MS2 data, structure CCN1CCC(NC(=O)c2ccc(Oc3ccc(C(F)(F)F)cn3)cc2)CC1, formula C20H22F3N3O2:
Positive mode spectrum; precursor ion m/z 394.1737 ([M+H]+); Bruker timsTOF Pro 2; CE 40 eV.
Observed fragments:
(112.113,18) (238.048,11)
(266.043,100) (394.176,3)
Collision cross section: 201.7
